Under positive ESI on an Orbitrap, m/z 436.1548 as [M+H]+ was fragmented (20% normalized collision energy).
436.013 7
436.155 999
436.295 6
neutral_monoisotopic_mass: 435.1477
Which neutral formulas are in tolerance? C21H21N7O2S (-0.5 ppm), C15H26ClF4N5OS (-1.7 ppm), C16H27ClF4N3O2P (+2.2 ppm), C29H22FNS (+4.2 ppm); 96 CHNOPSFCl formulas within 5 ppm
Anyone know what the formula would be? C21H21N7O2S
